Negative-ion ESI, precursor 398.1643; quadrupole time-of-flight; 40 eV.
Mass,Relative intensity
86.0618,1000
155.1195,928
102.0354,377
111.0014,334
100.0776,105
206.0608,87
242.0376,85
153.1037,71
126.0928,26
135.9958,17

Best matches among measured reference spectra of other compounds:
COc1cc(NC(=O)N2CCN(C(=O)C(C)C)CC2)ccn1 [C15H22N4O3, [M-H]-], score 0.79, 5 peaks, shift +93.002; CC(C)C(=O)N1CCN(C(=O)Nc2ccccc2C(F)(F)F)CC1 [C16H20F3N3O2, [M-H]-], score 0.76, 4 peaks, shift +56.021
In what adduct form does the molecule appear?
[M-H]-
Give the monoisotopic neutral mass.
399.1714
Candidate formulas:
C14H28Cl2FN7O (-0.2 ppm), C22H26ClN3O2 (+0.6 ppm), C16H27F2NO8 (+2.8 ppm), C12H26F5N5O2S (-2.9 ppm), C16H33NO6S2 (-8.4 ppm); 88 CHNOPSFCl formulas within 10 ppm
Which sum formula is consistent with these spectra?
C22H26ClN3O2
What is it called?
N-[(4-chlorophenyl)(phenyl)methyl]-4-(2-methylpropanoyl)piperazine-1-carboxamide
What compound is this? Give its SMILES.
CC(C)C(=O)N1CCN(C(=O)NC(c2ccccc2)c2ccc(Cl)cc2)CC1
